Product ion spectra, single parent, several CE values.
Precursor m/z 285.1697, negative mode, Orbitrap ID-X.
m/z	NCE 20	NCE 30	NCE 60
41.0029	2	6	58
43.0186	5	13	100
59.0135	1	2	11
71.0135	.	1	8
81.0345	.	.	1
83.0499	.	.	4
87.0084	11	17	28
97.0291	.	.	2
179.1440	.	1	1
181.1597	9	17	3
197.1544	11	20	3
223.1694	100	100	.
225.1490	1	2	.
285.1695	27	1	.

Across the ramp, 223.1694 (C14H23O2-) is the base peak at the low end and 43.0186 (C2H3O-) at the high end.
{"adduct": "[M-H]-", "formula": "C15H26O5", "smiles": "C(CCCC=CCCCCC)(C(=O)O)C(O)CC(=O)O"}
